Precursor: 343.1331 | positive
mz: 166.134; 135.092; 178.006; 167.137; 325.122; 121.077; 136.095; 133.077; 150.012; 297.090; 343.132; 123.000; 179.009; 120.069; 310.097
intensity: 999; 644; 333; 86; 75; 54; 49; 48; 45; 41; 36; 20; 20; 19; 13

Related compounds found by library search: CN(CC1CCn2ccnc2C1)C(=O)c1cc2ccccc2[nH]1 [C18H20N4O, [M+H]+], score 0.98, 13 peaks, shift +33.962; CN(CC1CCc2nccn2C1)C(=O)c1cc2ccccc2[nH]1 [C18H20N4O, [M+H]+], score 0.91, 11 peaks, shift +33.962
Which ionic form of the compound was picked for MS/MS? [M+H]+
Formula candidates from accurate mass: C17H24Cl2N2O (-2.2 ppm), C18H19ClN4O (+3.2 ppm), C13H19FN6O2S (-4.7 ppm), C10H23ClN6O3S (+5.1 ppm), C12H26N2O5S2 (-7.3 ppm); 74 CHNOPSFCl formulas within 10 ppm
Which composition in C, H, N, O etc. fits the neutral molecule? C18H19ClN4O
Precursor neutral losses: H2O (water) to 325.122
Structural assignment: CN(CC1CCn2ccnc2C1)C(=O)c1cc2ccc(Cl)cc2[nH]1
Which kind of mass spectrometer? Bruker timsTOF Pro 2
Which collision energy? 40 eV
Collision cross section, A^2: 185.5
